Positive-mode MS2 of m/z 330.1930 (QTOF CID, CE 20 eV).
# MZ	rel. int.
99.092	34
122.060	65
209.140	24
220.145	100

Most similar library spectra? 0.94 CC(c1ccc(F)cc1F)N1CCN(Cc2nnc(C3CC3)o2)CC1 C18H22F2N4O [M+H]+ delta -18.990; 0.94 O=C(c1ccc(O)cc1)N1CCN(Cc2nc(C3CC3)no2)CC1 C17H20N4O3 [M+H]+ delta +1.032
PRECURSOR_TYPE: [M+H]+
Neutral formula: C17H23N5O2
Structure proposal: Cc1cc(C)c(C(=O)N2CCN(C)C(c3nc(C4CC4)no3)C2)[nH]1
Can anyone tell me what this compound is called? 2-(3-cyclopropyl-1,2,4-oxadiazol-5-yl)-4-(3,5-dimethyl-1H-pyrrole-2-carbonyl)-1-methylpiperazine
